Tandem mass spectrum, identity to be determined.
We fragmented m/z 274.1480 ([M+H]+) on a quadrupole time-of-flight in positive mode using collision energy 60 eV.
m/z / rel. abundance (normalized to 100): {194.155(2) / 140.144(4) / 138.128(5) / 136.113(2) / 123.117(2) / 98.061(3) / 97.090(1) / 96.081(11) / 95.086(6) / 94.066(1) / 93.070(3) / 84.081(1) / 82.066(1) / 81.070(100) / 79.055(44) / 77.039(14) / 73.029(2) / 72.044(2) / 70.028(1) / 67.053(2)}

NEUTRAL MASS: 273.1399
PRECURSOR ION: C13H24NO3S+
FRAGMENTS: 81.070 C6H9+; 79.055 C6H7+; 77.039 C6H5+
FORMULA: C13H23NO3S
RDBE: 3
GROUPS: amide; pyrrolidine
SMILES: CC1CC2CCCCC2N1C(=O)CCS(C)(=O)=O
